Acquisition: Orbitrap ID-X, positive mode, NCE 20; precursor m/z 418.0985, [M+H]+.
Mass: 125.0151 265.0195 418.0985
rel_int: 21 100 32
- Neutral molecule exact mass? 417.0914
- Which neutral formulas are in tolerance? C20H20ClN3O3S (-0.4 ppm), C29H11N3O (+2.4 ppm), C21H12F5N3O (+2.8 ppm), C13H16F5N5O3S (+4.4 ppm), C19H25Cl2NO3S (-4.8 ppm); 118 CHNOPSFCl formulas within 5 ppm
- Formula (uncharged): C20H20ClN3O3S
- What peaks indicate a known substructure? 125.0151 = chlorobenzyl
- What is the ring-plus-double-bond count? 12
- Which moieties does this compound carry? amide; methoxy; thioether; benzene ring; imidazole; aryl chloride
- Write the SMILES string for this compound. COc1ccc(NC(=O)CSc2nccn2Cc2ccc(Cl)cc2)c(OC)c1
